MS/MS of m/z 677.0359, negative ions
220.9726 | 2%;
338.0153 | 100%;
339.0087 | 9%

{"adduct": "[2M-H]-", "formula": "C11H11F2NO7S", "precursor_ion": "C22H21F4N2O14S2-", "rdbe": "6", "smiles": "CC(O)C(NS(=O)(=O)c1ccc2c(c1)OC(F)(F)O2)C(=O)O", "name": "(2S,3S)-2-(2,2-difluoro-1,3-dioxaindane-5-sulfonamido)-3-hydroxybutanoic acid", "instrument": "Bruker timsTOF Pro 2", "collision_energy": "20 eV", "ccs": "224.9"}
